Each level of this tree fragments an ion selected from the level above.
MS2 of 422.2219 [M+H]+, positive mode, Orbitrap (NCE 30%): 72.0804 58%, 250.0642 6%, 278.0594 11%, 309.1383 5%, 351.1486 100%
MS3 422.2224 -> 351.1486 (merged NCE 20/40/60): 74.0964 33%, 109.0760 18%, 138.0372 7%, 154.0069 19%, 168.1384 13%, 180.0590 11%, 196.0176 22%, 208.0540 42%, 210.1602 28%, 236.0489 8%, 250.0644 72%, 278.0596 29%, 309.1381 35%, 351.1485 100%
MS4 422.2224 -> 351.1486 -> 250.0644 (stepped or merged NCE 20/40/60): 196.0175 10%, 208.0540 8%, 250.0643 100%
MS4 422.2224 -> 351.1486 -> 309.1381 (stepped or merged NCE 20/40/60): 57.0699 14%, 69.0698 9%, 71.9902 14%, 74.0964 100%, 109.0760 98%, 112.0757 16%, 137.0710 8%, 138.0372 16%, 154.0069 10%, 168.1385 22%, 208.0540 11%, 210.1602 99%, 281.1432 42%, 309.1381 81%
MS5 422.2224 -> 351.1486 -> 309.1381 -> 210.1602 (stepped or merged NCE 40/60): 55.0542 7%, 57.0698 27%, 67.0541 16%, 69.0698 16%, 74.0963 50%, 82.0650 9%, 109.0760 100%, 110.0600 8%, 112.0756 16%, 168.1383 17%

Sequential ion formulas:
C20H32N5O3S+ -(C4H9N)-> C16H23N4O3S+ -(C5H11NO)-> C11H12N3O2S+
C20H32N5O3S+ -(C4H9N)-> C16H23N4O3S+ -(C2H2O)-> C14H21N4O2S+
Question: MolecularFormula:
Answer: C20H31N5O3S
Question: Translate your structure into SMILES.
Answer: C1CC(C(=O)NCCCC)CCN1c1nc(NC(C)=O)c(C(=O)N2CCCC2)s1
Question: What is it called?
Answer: N-BUTYL-1-[4-ACETAMIDO-5-(PYRROLIDINE-1-CARBONYL)-1,3-THIAZOL-2-YL]PIPERIDINE-4-CARBOXAMIDE
